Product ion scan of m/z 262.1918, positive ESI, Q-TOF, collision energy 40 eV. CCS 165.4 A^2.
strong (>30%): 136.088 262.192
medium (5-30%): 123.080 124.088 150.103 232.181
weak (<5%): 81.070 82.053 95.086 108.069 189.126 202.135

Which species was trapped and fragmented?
[M+H]+
What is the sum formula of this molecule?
C15H23N3O
Determine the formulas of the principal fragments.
150.103 C8H12N3+, 136.088 C7H10N3+, 124.088 C6H10N3+
From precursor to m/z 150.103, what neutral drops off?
C7H12O
Connectivity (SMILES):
Cc1cc(N2CCC3(CCOCC3)C2C)nc(C)n1
